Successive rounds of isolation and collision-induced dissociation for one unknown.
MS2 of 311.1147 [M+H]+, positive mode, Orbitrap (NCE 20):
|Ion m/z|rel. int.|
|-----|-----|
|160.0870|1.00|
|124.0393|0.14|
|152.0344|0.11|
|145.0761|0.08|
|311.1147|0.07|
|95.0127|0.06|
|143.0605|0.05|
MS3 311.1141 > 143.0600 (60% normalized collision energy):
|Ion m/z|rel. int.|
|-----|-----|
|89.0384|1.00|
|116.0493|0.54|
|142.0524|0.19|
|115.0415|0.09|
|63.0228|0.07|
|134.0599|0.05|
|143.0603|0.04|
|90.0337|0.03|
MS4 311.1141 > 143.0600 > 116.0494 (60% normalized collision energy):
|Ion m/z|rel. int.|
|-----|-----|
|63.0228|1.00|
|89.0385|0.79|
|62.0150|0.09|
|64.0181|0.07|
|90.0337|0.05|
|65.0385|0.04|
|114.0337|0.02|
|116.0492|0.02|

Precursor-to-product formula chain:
C16H15N4O3+ -(C7H8N2O3)-> C9H7N2+ -(CHN)-> C8H6N+
formula: C16H14N4O3
smiles: c1cccc2c(C=NNC(=O)CNC(=O)c3ccco3)c[nH]c12
